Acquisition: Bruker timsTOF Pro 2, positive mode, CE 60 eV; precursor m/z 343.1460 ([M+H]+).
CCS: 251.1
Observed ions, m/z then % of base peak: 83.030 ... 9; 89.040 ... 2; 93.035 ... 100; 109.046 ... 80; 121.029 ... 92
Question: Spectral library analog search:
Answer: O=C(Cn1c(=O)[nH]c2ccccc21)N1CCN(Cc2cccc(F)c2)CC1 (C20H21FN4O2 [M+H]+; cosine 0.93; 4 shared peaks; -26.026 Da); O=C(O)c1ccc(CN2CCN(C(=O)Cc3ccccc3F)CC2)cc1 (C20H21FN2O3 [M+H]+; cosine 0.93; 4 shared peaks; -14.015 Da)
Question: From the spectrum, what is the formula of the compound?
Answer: C19H19FN2O3
Question: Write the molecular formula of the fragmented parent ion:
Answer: C19H20FN2O3+
Question: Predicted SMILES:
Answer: O=C(Cc1cccc(F)c1)N1CCN(C(=O)c2cccc(O)c2)CC1
